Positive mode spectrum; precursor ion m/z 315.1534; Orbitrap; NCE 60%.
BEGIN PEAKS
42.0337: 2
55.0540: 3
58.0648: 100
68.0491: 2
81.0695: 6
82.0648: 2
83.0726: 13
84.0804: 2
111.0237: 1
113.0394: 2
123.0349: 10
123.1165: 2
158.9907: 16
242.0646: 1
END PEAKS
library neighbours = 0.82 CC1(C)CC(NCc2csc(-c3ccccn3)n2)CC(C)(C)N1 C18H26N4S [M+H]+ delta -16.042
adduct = [M+H]+
candidate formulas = C14H25ClF2O3 (+0.3 ppm), C15H23FN2O2S (-1.0 ppm), C15H20F6 (-2.5 ppm), C10H18N8O4 (+3.3 ppm), C10H26N4O3S2 (+4.7 ppm); 19 CHNOPSFCl formulas within 5 ppm
formula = C15H23FN2O2S
fragments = 158.9907 C6H4FO2S+, 83.0726 C5H9N+, 81.0695 C6H9+, 58.0648 C3H8N+, 55.0540 C4H7+
groups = secondary amine, sulfonamide, benzene ring, piperidine, aryl fluoride
smiles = C1(C)(C)CC(NS(=O)(=O)c2ccccc2F)CC(C)(C)N1
name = 2-fluoro-N-(2,2,6,6-tetramethylpiperidin-4-yl)benzenesulfonamide
